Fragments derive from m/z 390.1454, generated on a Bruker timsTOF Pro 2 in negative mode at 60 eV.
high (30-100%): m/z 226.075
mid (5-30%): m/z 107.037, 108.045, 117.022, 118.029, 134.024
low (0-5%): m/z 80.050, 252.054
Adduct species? [M-H]-
Exact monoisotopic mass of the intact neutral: 391.1532
Which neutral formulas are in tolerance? C22H21N3O4 (-1.4 ppm), C11H26FN5O7S (-2.6 ppm), C15H27ClN5O3P (-3.4 ppm), C18H31ClNO2PS (+6.4 ppm), C17H27F2N3OS2 (-9.4 ppm); 108 CHNOPSFCl formulas within 10 ppm
Write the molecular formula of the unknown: C22H21N3O4
Can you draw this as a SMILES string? CCOc1ccc(NC(=O)c2ccc(NC(=O)c3ccn(C)c(=O)c3)cc2)cc1
